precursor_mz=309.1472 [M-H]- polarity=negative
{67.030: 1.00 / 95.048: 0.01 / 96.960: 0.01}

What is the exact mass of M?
310.1542
Candidate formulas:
C16H18N6O (+0.9 ppm), C21H20F2 (+3.8 ppm), C14H28FO2PS (+4.2 ppm); 16 CHNOPSFCl formulas within 5 ppm
Anyone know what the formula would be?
C16H18N6O
Which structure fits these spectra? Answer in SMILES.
Cc1cc(NC(=O)Nc2ccc(Cn3ccnc3)cc2)nn1C
Instrument:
Orbitrap ID-X
Energy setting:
NCE 60
